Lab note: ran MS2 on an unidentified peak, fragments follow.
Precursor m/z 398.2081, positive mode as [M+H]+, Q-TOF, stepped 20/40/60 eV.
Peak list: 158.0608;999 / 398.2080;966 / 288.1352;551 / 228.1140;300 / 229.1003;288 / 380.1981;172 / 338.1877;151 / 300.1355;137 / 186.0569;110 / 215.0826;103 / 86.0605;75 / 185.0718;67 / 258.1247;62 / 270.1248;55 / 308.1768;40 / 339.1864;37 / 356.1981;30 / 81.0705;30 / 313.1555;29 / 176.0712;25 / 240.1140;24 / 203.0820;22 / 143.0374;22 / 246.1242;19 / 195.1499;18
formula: C22H27N3O4
smiles: COc1ccc2nc(C(=O)N3CCN(C(C)=O)C4(CCOCC4)CC3)ccc2c1
